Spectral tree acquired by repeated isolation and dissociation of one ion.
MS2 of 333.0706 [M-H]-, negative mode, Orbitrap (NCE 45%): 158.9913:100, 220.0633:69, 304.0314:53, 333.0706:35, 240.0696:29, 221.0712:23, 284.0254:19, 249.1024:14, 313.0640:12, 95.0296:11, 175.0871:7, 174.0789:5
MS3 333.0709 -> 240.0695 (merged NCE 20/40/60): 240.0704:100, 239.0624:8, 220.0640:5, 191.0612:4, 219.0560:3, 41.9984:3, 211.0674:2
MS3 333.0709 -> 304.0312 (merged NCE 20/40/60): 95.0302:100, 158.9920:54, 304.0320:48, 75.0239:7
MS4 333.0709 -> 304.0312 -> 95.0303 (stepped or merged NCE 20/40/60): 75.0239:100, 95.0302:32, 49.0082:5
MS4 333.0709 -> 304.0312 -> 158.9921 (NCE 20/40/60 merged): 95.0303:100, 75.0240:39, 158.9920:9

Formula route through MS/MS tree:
C16H14FN2O3S- -(C2H5)-> C14H9FN2O3S- -(C8H5N2O3S)-> C6H4F-
C16H14FN2O3S- -(C2H5)-> C14H9FN2O3S- -(C8H5N2O)-> C6H4FO2S-
formula: C16H15FN2O3S
smiles: CCN1C(=O)Cc2cc(NS(=O)(=O)c3ccccc3F)ccc21
name: N-(1-ethyl-2-oxo-2,3-dihydro-1H-indol-5-yl)-2-fluorobenzene-1-sulfonamide
